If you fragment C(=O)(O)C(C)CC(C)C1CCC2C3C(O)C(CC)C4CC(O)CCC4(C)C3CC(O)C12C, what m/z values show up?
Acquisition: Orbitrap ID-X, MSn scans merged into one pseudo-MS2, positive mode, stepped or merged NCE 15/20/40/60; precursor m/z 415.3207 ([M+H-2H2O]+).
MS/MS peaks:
(119.085,100) C9H11+
(91.054,38) C7H7+
(65.038,14) C5H5+
(95.049,12) C6H7O+
(104.062,9) C8H8+
(107.085,7) C8H11+
(78.046,7) C6H6+
(77.038,6) C6H5+
(135.080,5) C9H11O+
(103.054,5) C8H7+
(79.054,5) C6H7+
(117.070,5) C9H9+
